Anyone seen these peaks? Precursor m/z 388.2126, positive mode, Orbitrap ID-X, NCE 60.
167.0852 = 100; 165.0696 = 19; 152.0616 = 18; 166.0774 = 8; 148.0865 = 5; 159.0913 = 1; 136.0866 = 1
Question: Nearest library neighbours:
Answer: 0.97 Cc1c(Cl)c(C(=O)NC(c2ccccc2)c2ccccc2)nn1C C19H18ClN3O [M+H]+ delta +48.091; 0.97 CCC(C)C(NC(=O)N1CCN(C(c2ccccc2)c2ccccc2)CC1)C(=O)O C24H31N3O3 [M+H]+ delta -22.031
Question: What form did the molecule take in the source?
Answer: [M+H]+
Question: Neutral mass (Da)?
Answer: 387.2059
Question: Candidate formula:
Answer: C23H25N5O
Question: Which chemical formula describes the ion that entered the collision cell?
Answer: C23H26N5O+
Question: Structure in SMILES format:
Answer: Cc1ccc(N2CC(N(C)C(=O)NC(c3ccccc3)c3ccccc3)C2)nn1
